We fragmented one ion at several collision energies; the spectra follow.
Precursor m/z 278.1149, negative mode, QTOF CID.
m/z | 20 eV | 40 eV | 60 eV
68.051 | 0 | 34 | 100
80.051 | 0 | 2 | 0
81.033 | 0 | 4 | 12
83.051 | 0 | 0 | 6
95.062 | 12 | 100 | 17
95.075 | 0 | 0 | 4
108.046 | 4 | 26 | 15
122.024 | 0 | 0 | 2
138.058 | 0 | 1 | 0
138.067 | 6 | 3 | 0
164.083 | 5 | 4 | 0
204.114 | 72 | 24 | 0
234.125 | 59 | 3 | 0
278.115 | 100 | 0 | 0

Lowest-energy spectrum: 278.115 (C13H16N3O4-) on top. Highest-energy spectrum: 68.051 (C4H6N-) on top.
adduct: [M-H]-
formula: C13H17N3O4
smiles: Cc1cnn(C)c1C(=O)N1CC2COCC2(C(=O)O)C1
